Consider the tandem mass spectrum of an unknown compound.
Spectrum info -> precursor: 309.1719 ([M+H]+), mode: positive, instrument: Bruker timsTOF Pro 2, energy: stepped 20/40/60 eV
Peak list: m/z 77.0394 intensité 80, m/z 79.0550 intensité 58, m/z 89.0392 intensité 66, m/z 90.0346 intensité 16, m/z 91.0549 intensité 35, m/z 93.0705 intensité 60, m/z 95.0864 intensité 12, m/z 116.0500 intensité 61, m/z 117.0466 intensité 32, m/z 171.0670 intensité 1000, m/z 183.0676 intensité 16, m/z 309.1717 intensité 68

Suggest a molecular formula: C18H20N4O
Connectivity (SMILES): N#Cc1nnc2ccccc2c1NC(C1CC1)C(CO)C1CC1
